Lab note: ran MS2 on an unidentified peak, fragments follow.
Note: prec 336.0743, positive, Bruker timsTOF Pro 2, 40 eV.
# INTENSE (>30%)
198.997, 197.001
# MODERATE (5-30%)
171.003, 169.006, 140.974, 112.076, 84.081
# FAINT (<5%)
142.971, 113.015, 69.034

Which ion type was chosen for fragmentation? [M+H]+
Monoisotopic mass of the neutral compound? 335.0673
Annotated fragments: 197.001 C9H6ClO3+, 169.006 C8H6ClO2+, 140.974 C6H2ClO2+, 113.015 C6H6Cl+, 69.034 C4H5O+
What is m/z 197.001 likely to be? C9H6ClO3+
State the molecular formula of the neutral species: C15H14ClN3O4
From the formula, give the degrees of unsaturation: 10
functional_groups: amide, benzene ring, pyrrolidine, aryl chloride
SMILES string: c12cc(C(=O)N3CCCC3c3ncon3)cc(Cl)c1OCCO2
